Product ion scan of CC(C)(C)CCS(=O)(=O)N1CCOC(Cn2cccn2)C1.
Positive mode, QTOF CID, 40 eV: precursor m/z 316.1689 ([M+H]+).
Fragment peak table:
98.0608 (46)[C5H8NO+] 100.0761 (36)[C5H10NO+] 107.0609 (17)[C6H7N2+] 108.0689 (17)[C6H8N2+] 123.0559 (17)[C6H7N2O+] 125.0716 (27)[C6H9N2O+] 168.1137 (65)[C8H14N3O+] 316.1690 (100)[C14H26N3O3S+]
CCS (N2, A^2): 174.2
